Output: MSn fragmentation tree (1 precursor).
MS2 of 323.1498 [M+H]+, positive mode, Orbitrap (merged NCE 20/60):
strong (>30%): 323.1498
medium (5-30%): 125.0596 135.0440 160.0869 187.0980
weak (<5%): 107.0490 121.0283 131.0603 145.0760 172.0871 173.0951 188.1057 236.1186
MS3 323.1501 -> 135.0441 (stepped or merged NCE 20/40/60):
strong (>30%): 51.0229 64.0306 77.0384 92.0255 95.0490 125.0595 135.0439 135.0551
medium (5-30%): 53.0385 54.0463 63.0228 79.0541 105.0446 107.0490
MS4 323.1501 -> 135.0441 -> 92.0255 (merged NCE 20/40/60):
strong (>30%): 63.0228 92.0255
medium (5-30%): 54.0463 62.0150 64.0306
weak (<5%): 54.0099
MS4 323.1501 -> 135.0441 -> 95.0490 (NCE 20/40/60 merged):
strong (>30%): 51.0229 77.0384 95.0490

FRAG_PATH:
C18H19N4O2+ -(C10H12N4)-> C8H7O2+ -(C2H3O)-> C6H4O+
C18H19N4O2+ -(C10H12N4)-> C8H7O2+ -(C2O)-> C6H7O+
Best-fit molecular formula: C18H18N4O2. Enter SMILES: COc1cccc(C(=O)NCc2ccnc(-c3cnn(C)c3)c2)c1.
